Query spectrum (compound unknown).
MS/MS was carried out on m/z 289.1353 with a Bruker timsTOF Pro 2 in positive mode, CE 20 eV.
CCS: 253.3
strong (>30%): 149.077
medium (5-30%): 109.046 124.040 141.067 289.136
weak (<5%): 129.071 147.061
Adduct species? [M+H]+
What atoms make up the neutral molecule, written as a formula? C16H17FN2O2
Structure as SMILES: CCc1nc(C(=O)NC2CC(c3ccccc3F)C2)co1
